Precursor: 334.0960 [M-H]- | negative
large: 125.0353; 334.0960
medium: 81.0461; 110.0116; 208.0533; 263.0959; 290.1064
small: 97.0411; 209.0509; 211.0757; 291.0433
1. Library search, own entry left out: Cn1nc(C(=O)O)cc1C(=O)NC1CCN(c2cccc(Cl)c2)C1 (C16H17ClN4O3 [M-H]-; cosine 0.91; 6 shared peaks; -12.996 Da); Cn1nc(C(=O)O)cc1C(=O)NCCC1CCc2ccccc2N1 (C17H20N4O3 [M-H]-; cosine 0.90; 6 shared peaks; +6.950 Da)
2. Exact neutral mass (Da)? 335.1037
3. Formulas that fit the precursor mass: C13H22Cl2F3NO (+0.7 ppm), C16H18ClN3O3 (-1.2 ppm), C8H20Cl2FN7O2 (-2.0 ppm), C10H20ClF2N3O5 (-8.0 ppm), C14H19F2NO4S (+8.9 ppm); 71 CHNOPSFCl formulas within 10 ppm
4. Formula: C16H18ClN3O3
5. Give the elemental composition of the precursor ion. C16H17ClN3O3-
6. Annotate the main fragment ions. 290.1064 C15H17ClN3O-, 125.0353 C5H5N2O2-, 81.0461 C4H5N2-
7. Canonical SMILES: CC(C)C(NC(=O)c1cc(C(=O)O)nn1C)c1ccc(Cl)cc1
8. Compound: 5-{[1-(4-chlorophenyl)-2-methylpropyl]carbamoyl}-1-methyl-1H-pyrazole-3-carboxylic acid
9. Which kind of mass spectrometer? Bruker timsTOF Pro 2
10. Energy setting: stepped 20/40/60 eV
11. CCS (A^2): 190.9
